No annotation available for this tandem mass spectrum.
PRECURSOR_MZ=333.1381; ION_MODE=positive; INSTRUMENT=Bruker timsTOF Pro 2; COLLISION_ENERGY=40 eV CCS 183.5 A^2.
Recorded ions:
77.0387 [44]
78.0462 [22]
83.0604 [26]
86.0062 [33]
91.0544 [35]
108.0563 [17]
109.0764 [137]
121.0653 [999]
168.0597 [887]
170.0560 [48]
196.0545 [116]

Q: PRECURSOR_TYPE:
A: [M+H]+
Q: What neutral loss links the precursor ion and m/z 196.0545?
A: C8H11NO
Q: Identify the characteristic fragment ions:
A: 121.0653 = methoxybenzyl; 91.0544 = benzyl/tropylium; 77.0387 = phenyl
Q: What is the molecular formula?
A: C16H20N4O2S
Q: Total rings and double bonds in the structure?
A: 9
Q: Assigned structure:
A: COc1ccc(CNC(=O)C(C)Sc2nc(C)cc(N)n2)cc1
